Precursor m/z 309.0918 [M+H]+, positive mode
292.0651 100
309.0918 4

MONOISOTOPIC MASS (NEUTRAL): 308.0847
Formula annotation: C16H18Cl2N2
Determine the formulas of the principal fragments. 292.0651 C16H16Cl2N+
Structure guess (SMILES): c1cc(Cl)ccc1C(C)(N)C(C)(N)c1ccc(Cl)cc1
Which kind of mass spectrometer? Orbitrap ID-X
Collision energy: NCE 15
